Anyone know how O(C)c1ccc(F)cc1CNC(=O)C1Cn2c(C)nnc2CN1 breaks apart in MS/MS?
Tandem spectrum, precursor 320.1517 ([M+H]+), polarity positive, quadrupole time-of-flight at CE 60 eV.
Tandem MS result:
83.0296(19.6), 96.0560(8.0), 97.0637(3.9), 109.0453(100.0), 110.0721(6.8), 111.0655(6.1), 137.0830(8.4), 139.0560(6.8)
CCS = 167.6
